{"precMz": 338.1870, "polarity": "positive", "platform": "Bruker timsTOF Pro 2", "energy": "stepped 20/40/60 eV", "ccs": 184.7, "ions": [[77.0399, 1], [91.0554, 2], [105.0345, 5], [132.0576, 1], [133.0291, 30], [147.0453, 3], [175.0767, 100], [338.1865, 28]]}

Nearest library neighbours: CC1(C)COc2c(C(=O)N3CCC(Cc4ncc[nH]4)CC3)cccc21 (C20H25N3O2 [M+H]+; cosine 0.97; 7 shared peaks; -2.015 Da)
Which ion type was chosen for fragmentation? [M+H]+
Molecular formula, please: C20H23N3O2
Proposed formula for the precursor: C20H24N3O2+
Write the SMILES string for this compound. CC1(C)COc2c(C(=O)N3CCC(c4ccncn4)CC3)cccc21
